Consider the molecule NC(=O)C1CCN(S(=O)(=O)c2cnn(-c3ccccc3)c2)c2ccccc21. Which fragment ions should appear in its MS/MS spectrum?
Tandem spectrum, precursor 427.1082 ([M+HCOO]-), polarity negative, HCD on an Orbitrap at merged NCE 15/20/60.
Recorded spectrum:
MAJOR (above 30% of base peak): [44.9977	141.0454	143.0610	207.0227	381.1023]
MODERATE (5-30%): [41.9981	116.0501	206.0149]
MINOR (below 5%): [92.0501]
